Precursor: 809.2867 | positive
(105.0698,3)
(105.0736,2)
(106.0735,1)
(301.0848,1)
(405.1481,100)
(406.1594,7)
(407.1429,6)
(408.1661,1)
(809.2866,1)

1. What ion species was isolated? [2M+H]+
2. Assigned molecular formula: C20H24N2O5S
3. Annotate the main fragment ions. 405.1481 C20H25N2O5S+
4. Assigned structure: c1(C)ccc(CN(CC(=O)O)C(=O)c2ccc(CNS(=O)(=O)CC)cc2)cc1
5. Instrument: Bruker timsTOF Pro 2
6. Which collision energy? 20 eV
7. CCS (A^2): 286.7
